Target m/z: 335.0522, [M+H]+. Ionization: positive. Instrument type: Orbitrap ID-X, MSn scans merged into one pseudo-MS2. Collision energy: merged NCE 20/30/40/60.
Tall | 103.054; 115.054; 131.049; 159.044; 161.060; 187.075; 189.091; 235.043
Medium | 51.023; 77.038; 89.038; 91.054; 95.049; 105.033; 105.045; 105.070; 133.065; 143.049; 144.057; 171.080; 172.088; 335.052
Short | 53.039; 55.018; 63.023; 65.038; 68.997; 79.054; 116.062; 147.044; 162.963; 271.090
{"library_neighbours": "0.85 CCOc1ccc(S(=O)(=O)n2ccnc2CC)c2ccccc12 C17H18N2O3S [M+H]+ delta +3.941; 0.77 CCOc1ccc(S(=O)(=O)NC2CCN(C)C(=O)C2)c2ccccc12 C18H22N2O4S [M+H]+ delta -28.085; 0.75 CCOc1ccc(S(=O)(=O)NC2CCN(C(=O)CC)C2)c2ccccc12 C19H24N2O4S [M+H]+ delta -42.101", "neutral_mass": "334.0446", "formula": "C15H14N2O3S2", "diagnostic_ions": "77.038 = phenyl", "rdbe": "10", "smiles": "CCOc1ccc(S(=O)(=O)Nc2nccs2)c2ccccc12"}
